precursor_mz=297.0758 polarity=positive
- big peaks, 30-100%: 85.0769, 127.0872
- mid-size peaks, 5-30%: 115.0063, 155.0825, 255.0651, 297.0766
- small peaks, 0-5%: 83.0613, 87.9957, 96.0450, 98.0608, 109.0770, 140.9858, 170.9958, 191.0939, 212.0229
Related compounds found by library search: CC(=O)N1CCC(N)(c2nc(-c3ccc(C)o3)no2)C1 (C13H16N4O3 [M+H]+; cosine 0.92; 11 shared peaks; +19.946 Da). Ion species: [M+H]+. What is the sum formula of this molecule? C12H13ClN4O3. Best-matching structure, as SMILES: C1CN(C(C)=O)CC1(N)c1nc(-c2ccc(Cl)o2)no1. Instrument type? Bruker timsTOF Pro 2. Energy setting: stepped 20/40/60 eV. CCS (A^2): 170.0.
